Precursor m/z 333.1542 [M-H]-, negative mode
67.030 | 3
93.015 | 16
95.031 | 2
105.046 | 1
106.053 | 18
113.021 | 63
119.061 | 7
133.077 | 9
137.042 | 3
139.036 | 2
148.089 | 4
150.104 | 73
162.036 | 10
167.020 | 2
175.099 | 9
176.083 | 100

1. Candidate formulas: C17H20F2N4O (+2.9 ppm), C13H25F3O6 (+3.5 ppm), C15H26O8 (-3.9 ppm), C20H19FN4 (+6.3 ppm), C14H24F2N4OS (-7.2 ppm); 37 CHNOPSFCl formulas within 10 ppm
2. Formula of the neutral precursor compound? C17H20F2N4O
3. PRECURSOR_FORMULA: C17H19F2N4O-
4. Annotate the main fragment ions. 176.083 C9H10N3O-; 150.104 C8H12N3-; 113.021 C6H3F2-
5. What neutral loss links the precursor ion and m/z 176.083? C8H9F2N
6. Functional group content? urea, benzene ring, piperidine, pyrazole, aryl fluoride
7. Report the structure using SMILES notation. CC(NC(=O)N1CCCCC1c1cn[nH]c1)c1cccc(F)c1F
8. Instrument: Bruker timsTOF Pro 2
9. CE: 40 eV
10. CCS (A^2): 176.9
